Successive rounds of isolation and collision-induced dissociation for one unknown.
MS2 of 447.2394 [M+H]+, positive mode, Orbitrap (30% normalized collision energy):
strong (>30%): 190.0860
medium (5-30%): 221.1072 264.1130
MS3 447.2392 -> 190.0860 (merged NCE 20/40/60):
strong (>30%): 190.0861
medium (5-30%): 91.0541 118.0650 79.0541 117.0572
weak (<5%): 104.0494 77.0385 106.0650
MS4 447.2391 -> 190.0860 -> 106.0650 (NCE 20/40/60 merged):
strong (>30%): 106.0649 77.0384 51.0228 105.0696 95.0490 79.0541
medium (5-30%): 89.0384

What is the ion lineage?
C26H31N4O3+ -(C15H19N3O)-> C11H12NO2+ -(C4H4O2)-> C7H8N+
FORMULA	C26H30N4O3
SMILES	Cc1nc2ccccc2c(=O)n1CC1CCN(C(=O)c2ccc(N3CCOCC3)cc2)CC1
